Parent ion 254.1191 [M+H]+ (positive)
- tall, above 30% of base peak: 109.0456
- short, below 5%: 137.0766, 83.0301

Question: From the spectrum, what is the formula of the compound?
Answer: C13H16FNO3
Question: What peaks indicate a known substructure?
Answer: 109.0456 = fluorobenzyl
Question: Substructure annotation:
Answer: carboxylic acid, amide, benzene ring, aryl fluoride
Question: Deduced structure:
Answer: CC(Cc1ccccc1F)C(=O)NC(C)C(=O)O
Question: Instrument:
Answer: Bruker timsTOF Pro 2
Question: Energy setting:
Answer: 40 eV
Question: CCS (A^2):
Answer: 152.6
